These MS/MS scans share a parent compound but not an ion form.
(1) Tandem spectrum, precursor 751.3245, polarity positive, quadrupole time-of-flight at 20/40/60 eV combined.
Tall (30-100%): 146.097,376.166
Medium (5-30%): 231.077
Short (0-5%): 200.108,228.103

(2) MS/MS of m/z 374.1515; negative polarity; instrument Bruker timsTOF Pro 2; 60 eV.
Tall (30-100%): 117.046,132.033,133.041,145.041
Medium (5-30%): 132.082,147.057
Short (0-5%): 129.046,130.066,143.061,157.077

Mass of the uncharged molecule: 375.1586 from 751.3245 as [2M+H]+; 375.1588 from 374.1515 as [M-H]-.
{"formula": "C22H21N3O3", "fragments": "from the [2M+H]+ precursor, 376.166 C22H22N3O3+; 231.077 C12H11N2O3+; 228.103 C14H14NO2+; 146.097 C10H12N+", "smiles": "O=C1CN(C(=O)C2CC(=O)N(c3ccc4c(c3)CCC4)C2)c2ccccc2N1"}
